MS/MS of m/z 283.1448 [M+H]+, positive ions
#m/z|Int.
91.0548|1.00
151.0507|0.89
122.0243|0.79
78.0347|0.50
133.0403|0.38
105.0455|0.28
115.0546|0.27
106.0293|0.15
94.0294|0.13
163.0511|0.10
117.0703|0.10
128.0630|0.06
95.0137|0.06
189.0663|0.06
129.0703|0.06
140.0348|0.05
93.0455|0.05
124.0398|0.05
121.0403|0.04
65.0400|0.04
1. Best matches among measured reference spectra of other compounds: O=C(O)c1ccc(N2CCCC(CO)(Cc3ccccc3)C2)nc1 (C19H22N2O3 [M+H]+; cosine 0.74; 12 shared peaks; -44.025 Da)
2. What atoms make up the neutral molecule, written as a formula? C17H18N2O2
3. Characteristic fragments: 91.0548 = benzyl/tropylium
4. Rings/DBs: 10
5. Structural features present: carboxylic acid, benzene ring, pyridine, pyrrolidine
6. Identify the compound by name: 6-(3-benzylpyrrolidin-1-yl)pyridine-3-carboxylic acid
7. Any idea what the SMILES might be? O=C(O)c1ccc(N2CCC(Cc3ccccc3)C2)nc1
8. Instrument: Bruker timsTOF Pro 2
9. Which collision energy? 60 eV
10. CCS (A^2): 168.1
